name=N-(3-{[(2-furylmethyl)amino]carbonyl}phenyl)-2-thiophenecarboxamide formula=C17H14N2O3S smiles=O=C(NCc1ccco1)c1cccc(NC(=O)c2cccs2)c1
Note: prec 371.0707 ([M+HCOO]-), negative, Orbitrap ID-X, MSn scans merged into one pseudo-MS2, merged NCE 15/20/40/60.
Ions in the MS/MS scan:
41.9983  0.35 <CNO-> / 56.9803  0.04 / 82.9960  0.93 <C4H3S-> / 92.0505  0.20 <C6H6N-> / 118.0299  0.07 <C7H4NO-> / 161.0356  0.19 <C8H5N2O2-> / 241.0617  0.91 <C13H9N2O3-> / 325.0648  1.00 <C17H13N2O3S->
